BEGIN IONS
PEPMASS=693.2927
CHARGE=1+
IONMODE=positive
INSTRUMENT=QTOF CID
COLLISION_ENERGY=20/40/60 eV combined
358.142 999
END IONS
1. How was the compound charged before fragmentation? [2M+Na]+
2. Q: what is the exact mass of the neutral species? 335.1521
3. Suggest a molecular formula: C21H21NO3
